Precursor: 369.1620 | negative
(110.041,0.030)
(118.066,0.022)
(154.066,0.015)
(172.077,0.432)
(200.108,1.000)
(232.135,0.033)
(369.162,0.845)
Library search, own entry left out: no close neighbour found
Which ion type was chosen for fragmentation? [M-H]-
Monoisotopic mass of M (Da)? 370.1693
Candidate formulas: C21H23FN2O3 (0.0 ppm), C11H24ClF5N6 (+5.8 ppm), C10H27N8O3PS (+7.7 ppm), C13H24F2N4O6 (+7.8 ppm), C16H29F3N2S2 (-8.5 ppm); 73 CHNOPSFCl formulas within 10 ppm
Suggest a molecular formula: C21H23FN2O3
Product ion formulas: 200.108 C13H14NO-, 172.077 C11H10NO-, 110.041 C6H5FN-
Detected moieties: ester; amide; methoxy; tertiary amine; benzene ring; piperidine; aryl fluoride
Q: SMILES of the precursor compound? COC(=O)C1CCN(C(C(=O)Nc2ccc(F)cc2)c2ccccc2)CC1
Instrument: Bruker timsTOF Pro 2
CE: 20/40/60 eV combined
CCS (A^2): 197.0
